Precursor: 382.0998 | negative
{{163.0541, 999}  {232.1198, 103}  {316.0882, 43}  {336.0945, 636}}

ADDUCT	[M+HCOO]-
FORMULA	C11H17F2N5O3S
PRECURSOR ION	C12H18F2N5O5S-
SMILES	CNS(=O)(=O)C1CCN(C(=O)Nc2cnn(C)c2C(F)F)C1
INSTRUMENT	Orbitrap ID-X
COLLISION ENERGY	NCE 15
